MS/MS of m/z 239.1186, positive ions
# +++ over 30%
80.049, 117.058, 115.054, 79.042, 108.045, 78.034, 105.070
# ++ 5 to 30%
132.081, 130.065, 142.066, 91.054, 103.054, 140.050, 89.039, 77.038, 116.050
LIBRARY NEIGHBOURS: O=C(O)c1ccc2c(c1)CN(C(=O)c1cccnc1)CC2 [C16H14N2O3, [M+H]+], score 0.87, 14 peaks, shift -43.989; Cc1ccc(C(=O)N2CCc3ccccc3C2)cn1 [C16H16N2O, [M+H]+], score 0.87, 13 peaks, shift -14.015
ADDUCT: [M+H]+
CANDIDATE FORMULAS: C15H14N2O (+3.0 ppm), C14H19ClO (-4.7 ppm), C11H20ClFO2 (-9.5 ppm); 11 CHNOPSFCl formulas within 10 ppm
FORMULA: C15H14N2O
FRAGMENTS: 117.058 C8H7N+; 115.054 C9H7+; 108.045 C6H6NO+; 80.049 C5H6N+; 79.042 C5H5N+
SMILES: O=C(c1cccnc1)N1CCc2ccccc2C1
INSTRUMENT: Bruker timsTOF Pro 2
COLLISION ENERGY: 60 eV
CCS: 160.2
